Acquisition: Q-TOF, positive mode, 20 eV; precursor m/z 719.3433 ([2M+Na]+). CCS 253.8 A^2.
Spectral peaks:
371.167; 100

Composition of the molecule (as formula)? C18H22F2N4O. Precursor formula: C36H44F4N8NaO2+. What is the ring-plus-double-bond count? 9.
